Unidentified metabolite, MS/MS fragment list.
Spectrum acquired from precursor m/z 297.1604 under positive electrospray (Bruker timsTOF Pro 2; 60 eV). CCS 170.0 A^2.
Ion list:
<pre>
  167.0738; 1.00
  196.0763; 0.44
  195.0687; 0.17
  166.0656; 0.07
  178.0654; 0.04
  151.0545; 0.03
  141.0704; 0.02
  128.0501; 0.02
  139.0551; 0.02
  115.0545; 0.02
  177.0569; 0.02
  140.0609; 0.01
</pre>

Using [M+H]+, the arithmetic 297.1604 - 1.0073 gives 296.1531 Da for M.
10 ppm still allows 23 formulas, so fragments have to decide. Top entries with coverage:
C18H20N2O2 +2.2 ppm, 98%
C10H24N4O4S +4.4 ppm, 95%
C13H21ClN6 +5.1 ppm, 34%
C11H17FN8O +7.4 ppm, 98%
Tied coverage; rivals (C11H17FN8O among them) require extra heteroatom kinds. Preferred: C18H20N2O2, +2.2 ppm, RDBE 10.
Taking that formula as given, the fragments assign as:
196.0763 C13H10NO+, loss of C5H11NO
195.0687 C13H9NO+, loss of C5H12NO
178.0654 C13H8N+, loss of C5H13NO2
167.0738 C12H9N+, loss of C6H12NO2
166.0656 C12H8N+, loss of C6H13NO2
Fragment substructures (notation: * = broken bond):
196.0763 *C(=O)c1ccccc1Nc1ccccc1
195.0687 *C(=O)c1ccccc1Nc1ccccc1
167.0738 *c1ccccc1Nc1ccccc1
166.0656 *c1ccccc1Nc1ccccc1
The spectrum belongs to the C18H20N2O2 compound O=C(NCC1CCCO1)c1ccccc1Nc1ccccc1.
No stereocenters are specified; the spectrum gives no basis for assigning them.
